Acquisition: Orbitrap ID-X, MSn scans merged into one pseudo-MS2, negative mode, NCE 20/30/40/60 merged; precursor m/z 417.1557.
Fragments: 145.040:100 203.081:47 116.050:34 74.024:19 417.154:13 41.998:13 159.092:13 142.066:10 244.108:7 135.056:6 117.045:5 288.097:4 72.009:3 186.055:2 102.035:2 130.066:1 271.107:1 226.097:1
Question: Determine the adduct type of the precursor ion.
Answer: [M-H]-
Question: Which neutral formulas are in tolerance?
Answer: C23H30O3S2 (-1.6 ppm), C23H22N4O4 (-2.7 ppm), C13H26ClF3N8S (-2.9 ppm), C14H29F2N4O4PS (+3.5 ppm), C20H31FO4S2 (-4.3 ppm); 81 CHNOPSFCl formulas within 5 ppm
Question: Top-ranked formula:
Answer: C23H22N4O4
Question: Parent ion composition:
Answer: C23H21N4O4-
Question: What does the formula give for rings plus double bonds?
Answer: 15
Question: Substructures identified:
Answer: carboxylic acid; amide; benzene ring; indole; pyrimidine
Question: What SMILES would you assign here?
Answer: O=C(CCCn1cnc2ccccc2c1=O)NC(Cc1c[nH]c2ccccc12)C(=O)O
